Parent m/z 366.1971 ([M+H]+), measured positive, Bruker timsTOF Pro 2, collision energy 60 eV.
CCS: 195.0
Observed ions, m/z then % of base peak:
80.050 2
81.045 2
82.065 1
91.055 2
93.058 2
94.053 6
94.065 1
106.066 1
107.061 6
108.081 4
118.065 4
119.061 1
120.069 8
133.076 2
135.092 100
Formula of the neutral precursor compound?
C17H27N5O2S
What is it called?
N-({5H,6H,7H,8H-imidazo[1,2-a]pyridin-2-yl}methyl)-3,5-dimethyl-1-(2-methylpropyl)-1H-pyrazole-4-sulfonamide
Structure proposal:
Cc1nn(CC(C)C)c(C)c1S(=O)(=O)NCc1cn2c(n1)CCCC2
